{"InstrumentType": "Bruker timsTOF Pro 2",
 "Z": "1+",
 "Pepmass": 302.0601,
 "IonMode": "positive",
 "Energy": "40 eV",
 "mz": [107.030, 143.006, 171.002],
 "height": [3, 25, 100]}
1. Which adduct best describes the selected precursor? [M+H]+
2. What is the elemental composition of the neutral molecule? C13H13ClFNO4
3. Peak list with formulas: 171.002 C8H5ClFO+; 143.006 C7H5ClF+; 107.030 C7H4F+
4. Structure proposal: Cc1cc(C(=O)N2CCOCC2C(=O)O)c(Cl)cc1F
